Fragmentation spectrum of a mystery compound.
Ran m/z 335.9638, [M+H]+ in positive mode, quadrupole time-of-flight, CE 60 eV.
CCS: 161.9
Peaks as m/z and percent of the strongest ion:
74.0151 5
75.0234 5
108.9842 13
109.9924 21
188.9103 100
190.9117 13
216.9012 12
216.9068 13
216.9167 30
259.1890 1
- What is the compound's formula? C11H11BrClNO4
- What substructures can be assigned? carboxylic acid, amide, alcohol, benzene ring, aryl chloride, aryl bromide
- SMILES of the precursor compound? CC(O)(CNC(=O)c1ccc(Br)cc1Cl)C(=O)O
- State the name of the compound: 3-[(4-bromo-2-chlorophenyl)formamido]-2-hydroxy-2-methylpropanoic acid
